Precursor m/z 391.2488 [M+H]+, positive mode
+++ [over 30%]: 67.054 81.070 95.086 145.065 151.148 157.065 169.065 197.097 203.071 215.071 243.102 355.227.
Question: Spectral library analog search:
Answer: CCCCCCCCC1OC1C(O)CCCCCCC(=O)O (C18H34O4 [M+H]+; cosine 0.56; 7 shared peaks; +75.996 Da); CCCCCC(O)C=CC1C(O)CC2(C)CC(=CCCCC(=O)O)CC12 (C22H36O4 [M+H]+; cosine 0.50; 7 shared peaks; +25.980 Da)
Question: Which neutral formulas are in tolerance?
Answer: C14H28F2N10O (-0.1 ppm), C16H34N6O3S (+0.5 ppm), C23H34O5 (+2.3 ppm), C11H29F3N10O2 (-3.0 ppm), C12H33F2N8O2P (-4.3 ppm); 20 CHNOPSFCl formulas within 5 ppm
Question: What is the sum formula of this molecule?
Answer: C23H34O5
Question: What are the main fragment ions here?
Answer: 355.227 C23H31O3+, 243.102 C15H15O3+, 215.071 C13H11O3+, 203.071 C12H11O3+, 197.097 C14H13O+, 157.065 C11H9O+, 145.065 C10H9O+, 95.086 C7H11+
Question: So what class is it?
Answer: Benzene and substituted derivatives / Phenoxyacetic acid derivatives
Question: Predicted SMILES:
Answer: CCCCCC(O)CCC1C(O)CC2Cc3c(cccc3OCC(=O)O)CC21
Question: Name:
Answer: Treprostinil
Question: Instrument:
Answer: Orbitrap ID-X
Question: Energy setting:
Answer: merged NCE 20/30/60
